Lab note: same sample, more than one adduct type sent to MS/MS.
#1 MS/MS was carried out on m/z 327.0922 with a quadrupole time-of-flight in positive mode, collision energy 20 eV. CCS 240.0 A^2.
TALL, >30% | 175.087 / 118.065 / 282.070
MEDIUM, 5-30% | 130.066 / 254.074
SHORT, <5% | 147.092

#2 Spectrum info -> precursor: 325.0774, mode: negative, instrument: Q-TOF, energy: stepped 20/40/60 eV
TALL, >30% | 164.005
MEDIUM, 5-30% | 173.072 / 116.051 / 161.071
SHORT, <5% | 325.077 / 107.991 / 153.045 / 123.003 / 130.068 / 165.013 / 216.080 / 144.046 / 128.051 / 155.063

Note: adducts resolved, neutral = 326.0849 from 327.0922 as [M+H]+, 326.0847 from 325.0774 as [M-H]-.
Q: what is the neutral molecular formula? C16H14N4O2S
Product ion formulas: from the [M-H]- precursor, 173.072 C10H9N2O-, 164.005 C7H4N2OS-, 161.071 C9H9N2O-, 123.003 C5H3N2S-, 116.051 C8H6N-
Give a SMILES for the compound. NC(=O)C1Cc2ccccc2N1Cc1nc(-c2cccs2)no1
Can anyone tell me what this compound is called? (2S)-1-{[3-(thiophen-2-yl)-1,2,4-oxadiazol-5-yl]methyl}-2,3-dihydro-1H-indole-2-carboxamide
